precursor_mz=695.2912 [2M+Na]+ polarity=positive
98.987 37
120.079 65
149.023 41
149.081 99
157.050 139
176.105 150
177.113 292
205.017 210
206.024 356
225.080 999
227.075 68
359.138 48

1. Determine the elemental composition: C17H24N2O3S
2. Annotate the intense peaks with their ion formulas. 176.105 C9H15NNaO+; 120.079 C6H11NNa+; 98.987 C2H4NaOS+
3. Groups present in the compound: amide; benzene ring
4. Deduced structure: c1(C(N)=O)cccc(CS(=O)C(C)C(=O)N2CCCCCC2)c1
5. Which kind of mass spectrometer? Bruker timsTOF Pro 2
6. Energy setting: 60 eV
7. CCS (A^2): 258.5
